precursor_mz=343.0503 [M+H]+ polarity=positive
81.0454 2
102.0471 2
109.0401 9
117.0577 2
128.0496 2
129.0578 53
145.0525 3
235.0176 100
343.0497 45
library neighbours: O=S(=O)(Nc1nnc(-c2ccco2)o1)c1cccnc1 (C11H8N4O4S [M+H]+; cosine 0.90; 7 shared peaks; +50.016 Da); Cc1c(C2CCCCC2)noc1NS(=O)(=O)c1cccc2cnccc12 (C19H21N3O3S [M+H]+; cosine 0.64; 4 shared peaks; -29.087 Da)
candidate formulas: C15H10N4O4S (+2.2 ppm), C8H14ClF3N2O7 (-3.3 ppm), C16H11FN4S2 (+6.2 ppm), C17H14ClF3S (-7.8 ppm), C14H13F2N2O2PS (+7.8 ppm); 128 CHNOPSFCl formulas within 10 ppm
formula: C15H10N4O4S
fragments: 129.0578 C9H7N+; 109.0401 C5H5N2O+
groups: sulfonamide; benzene ring; pyridine; furan
smiles: O=S(=O)(Nc1nnc(-c2ccco2)o1)c1cccc2ncccc12
name: N-[5-(furan-2-yl)-1,3,4-oxadiazol-2-yl]quinoline-5-sulfonamide
instrument: Bruker timsTOF Pro 2
collision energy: stepped 20/40/60 eV
ccs: 180.2
